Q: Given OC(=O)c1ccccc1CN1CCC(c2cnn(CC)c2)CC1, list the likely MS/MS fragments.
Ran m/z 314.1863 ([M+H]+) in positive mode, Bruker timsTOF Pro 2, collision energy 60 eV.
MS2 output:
strong (>30%): 77.039 79.055 135.045
medium (5-30%): 91.055 107.051 119.051 123.092 133.029 146.060
weak (<5%): 84.082 95.061 105.034 118.065
